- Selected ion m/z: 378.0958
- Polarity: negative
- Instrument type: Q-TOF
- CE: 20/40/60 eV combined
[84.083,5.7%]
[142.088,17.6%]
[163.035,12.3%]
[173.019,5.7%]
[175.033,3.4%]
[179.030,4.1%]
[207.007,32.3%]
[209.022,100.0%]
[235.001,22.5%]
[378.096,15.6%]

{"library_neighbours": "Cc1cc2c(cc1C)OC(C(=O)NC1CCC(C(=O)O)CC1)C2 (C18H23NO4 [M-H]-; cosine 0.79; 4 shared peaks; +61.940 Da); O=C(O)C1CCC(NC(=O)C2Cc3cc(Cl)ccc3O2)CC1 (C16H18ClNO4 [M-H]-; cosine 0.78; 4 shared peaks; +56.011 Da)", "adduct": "[M-H]-", "formula": "C17H21N3O3S2", "groups": "ester, amide, thioether, thiophene, pyrimidine", "smiles": "c12c(SCC(=O)OCC(=O)NC3CCCC3)ncnc1sc(C)c2C", "name": "(cyclopentylcarbamoyl)methyl 2-({5,6-dimethylthieno[2,3-d]pyrimidin-4-yl}sulfanyl)acetate"}
